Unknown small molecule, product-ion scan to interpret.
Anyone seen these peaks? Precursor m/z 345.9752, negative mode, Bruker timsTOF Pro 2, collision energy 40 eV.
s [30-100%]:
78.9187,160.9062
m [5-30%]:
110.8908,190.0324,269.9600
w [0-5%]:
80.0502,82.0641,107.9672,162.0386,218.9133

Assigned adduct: [M-H]-. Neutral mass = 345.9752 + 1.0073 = 346.9825 Da.
The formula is C12H14BrNO4S (-0.6 ppm, RDBE 6).
Working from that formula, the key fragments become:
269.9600 C10H9BrNOS-, loss of C2H4O3
190.0324 C10H8NOS-, loss of C2H5BrO3
160.9062 C4H2BrS-, loss of C8H11NO4
107.9672 C5OS-, loss of C7H13BrNO3
78.9187 Br-, loss of C12H13NO4S; bromide
Substructure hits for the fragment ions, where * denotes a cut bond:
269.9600 *CC1(*)CCCN1C(=O)c1cc(Br)cs1
160.9062 *c1cc(Br)cs1
107.9672 *C(=O)c1cc(*)cs1
Hit: 1-(4-bromothiophene-2-carbonyl)-2-(methoxymethyl)pyrrolidine-2-carboxylic acid, C12H14BrNO4S, COCC1(C(=O)O)CCCN1C(=O)c1cc(Br)cs1
